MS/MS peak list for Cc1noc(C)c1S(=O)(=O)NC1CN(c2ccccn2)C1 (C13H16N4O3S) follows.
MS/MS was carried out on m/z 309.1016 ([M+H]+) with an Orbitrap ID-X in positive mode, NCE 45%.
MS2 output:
moz = np.array([107.0603, 119.0603, 212.0491, 133.0760, 121.0760, 134.0838, 96.0443, 120.0681, 148.0869, 94.0525, 196.0541, 309.1020, 117.9957, 95.0603, 150.1026, 160.0063])
y = np.array([1000, 595, 502, 242, 210, 131, 87, 81, 75, 58, 58, 41, 36, 32, 25, 24])
annotation = ["C6H7N2+", "C7H7N2+", "C8H10N3O2S+", "C8H9N2+", "C7H9N2+", "C8H10N2+", "C5H6NO+", "C7H8N2+", "C8H10N3+", "C5H6N2+", "C8H10N3OS+", "C13H17N4O3S+", "C3H4NO2S+", "C5H7N2+", "C8H12N3+", "C5H6NO3S+"]
